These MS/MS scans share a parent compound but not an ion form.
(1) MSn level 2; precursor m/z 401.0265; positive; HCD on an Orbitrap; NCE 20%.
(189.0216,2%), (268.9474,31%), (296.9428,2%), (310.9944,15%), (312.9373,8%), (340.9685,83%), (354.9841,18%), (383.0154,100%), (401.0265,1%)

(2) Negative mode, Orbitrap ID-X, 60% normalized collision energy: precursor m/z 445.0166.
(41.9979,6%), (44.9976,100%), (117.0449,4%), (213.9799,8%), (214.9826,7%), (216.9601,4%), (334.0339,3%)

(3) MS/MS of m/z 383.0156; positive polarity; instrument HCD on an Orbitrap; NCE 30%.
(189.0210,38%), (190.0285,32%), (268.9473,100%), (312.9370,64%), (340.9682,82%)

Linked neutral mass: 400.0192 from 401.0265 as [M+H]+; 400.0184 from 445.0166 as [M+HCOO]-; 400.0189 from 383.0156 as [M+H-H2O]+
FORMULA: C16H18BrClN2O3
FRAGMENTS: from the [M+H-H2O]+ precursor, 340.9682 C13H11BrClN2O2+, 312.9370 C11H7BrClN2O2+, 268.9473 C10H7BrClN2+
SMILES: C(=O)(OCC)c1nc(Br)n(C(C)C)c1C(O)c1ccc(Cl)cc1
